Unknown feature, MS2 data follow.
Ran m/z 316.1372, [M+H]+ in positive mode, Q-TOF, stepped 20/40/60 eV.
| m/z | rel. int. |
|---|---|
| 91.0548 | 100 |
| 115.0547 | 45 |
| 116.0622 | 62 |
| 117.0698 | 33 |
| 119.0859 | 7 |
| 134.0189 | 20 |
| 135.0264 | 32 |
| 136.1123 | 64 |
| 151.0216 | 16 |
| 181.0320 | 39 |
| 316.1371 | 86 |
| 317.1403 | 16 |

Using [M+H]+, the arithmetic 316.1372 - 1.0073 gives 315.1299 Da for M.
Of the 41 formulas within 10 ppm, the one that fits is C18H21NO2S (+2.0 ppm, RDBE 9).
MS2 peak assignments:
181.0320 C9H9O2S+, loss of C9H13N
136.1123 C9H14N+, loss of C9H8O2S
116.0622 C9H8+, loss of C9H14NO2S
115.0547 C9H7+, loss of C9H15NO2S
91.0548 C7H7+, loss of C11H15NO2S; benzyl/tropylium
Fragments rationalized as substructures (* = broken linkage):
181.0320 *C1CCS(=O)(=O)c2ccccc21
136.1123 *NCCCc1ccccc1
91.0548 *Cc1ccccc1
What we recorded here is 4-[(3-phenylpropyl)amino]-3,4-dihydro-2H-1lambda6-benzothiopyran-1,1-dione, with formula C18H21NO2S and SMILES C(CNC1CCS(=O)(=O)c2ccccc21)Cc1ccccc1.
Isomers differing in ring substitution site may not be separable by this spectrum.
